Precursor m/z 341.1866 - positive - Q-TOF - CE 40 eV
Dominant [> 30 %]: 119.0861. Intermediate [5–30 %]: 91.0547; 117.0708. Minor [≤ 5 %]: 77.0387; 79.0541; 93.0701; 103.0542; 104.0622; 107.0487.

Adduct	[M+H]+
Neutral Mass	340.1787
Formula	C20H24N2O3
Groups	amide; benzene ring
Name	N-({[(4-ethylphenyl)methyl](methyl)carbamoyl}methyl)-2-phenoxyacetamide
Smiles	CCc1ccc(CN(C)C(=O)CNC(=O)COc2ccccc2)cc1
